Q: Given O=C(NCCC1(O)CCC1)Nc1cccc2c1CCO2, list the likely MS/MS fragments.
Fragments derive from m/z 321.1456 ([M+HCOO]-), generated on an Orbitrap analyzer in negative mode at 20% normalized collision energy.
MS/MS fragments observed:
| mz | rel. int. | annotation |
| :--- | :--- | :--- |
| 41.998 | 3 | CNO- |
| 44.998 | 39 |  |
| 58.029 | 2 | C2H4NO- |
| 134.061 | 10 | C8H8NO- |
| 140.071 | 100 | C7H10NO2- |
| 275.140 | 19 | C15H19N2O3- |
